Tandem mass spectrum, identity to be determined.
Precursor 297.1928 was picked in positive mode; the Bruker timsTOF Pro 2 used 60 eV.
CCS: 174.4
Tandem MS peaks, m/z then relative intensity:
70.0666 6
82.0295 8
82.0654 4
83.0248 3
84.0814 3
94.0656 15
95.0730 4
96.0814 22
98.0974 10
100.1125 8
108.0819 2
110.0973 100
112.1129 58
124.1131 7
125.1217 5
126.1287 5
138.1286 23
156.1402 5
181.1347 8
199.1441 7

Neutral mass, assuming [M+H]+: 297.1928 - 1.0073 = 296.1855 Da.
At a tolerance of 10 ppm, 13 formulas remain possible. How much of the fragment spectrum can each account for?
C14H24N4O3 +2.3 ppm, 95%
C12H21FN8 -6.1 ppm, 93%
C14H24F4N2 -6.9 ppm, 85%
C9H22F2N8O -9.9 ppm, 89%
Coverage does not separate C14H24N4O3 from C12H21FN8; the formula is C14H24N4O3 (+2.3 ppm, RDBE 5).
Top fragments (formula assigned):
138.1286 C9H16N+, loss of C5H9N3O3
112.1129 C7H14N+, loss of C7H11N3O3
110.0973 C7H12N+, loss of C7H13N3O3
96.0814 C6H10N+, loss of C8H15N3O3
94.0656 C6H8N+, loss of C8H17N3O3
Spectrum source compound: Cc1cc(NC(=O)NCC(O)CN2CCC(C)CC2)on1, C14H24N4O3.
